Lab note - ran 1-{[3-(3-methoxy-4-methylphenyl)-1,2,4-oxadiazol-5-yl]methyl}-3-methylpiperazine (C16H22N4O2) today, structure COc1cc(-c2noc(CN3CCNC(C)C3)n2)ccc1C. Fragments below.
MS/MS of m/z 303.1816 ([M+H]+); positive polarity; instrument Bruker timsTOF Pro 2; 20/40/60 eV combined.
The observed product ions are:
≤ 5 %: m/z 84.0808 [C5H10N+]; 72.0807 [C4H10N+]
5–30 %: m/z 70.0651 [C4H8N+]
> 30 %: m/z 113.1076 [C6H13N2+]; 98.0840 [C5H10N2+]
CCS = 177.8
